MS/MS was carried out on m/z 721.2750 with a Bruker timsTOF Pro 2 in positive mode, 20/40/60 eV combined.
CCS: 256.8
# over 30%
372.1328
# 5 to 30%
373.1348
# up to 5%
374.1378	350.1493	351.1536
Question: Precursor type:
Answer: [2M+Na]+
Question: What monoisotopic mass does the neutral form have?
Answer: 349.1426
Question: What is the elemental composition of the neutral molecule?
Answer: C20H19N3O3
Question: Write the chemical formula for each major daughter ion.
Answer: 372.1328 C20H19N3NaO3+
